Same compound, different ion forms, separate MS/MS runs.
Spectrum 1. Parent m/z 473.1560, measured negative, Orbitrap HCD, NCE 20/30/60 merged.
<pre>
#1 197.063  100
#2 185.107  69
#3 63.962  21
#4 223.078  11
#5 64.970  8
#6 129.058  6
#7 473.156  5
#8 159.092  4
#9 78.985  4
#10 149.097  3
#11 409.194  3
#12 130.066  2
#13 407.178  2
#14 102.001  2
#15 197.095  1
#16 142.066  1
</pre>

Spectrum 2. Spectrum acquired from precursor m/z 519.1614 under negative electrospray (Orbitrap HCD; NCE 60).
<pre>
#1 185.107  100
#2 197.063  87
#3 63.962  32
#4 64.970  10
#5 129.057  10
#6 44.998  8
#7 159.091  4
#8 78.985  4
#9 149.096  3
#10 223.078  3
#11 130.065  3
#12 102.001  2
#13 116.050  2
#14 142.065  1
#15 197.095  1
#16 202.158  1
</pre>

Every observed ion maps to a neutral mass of 474.1633 from 473.1560 as [M-H]-, 474.1632 from 519.1614 as [M+HCOO]-.
FORMULA	C24H30N2O4S2
FRAGMENTS	from the [M+HCOO]- precursor, 197.063 C10H13O2S-; 185.107 C12H13N2-; 129.057 C9H7N-; 64.970 HO2S-; 63.962 O2S-
SMILES	CC(C)(C)c1ccc(S(=O)(=O)C2CS(=O)(=O)CC2NCCc2c[nH]c3ccccc23)cc1
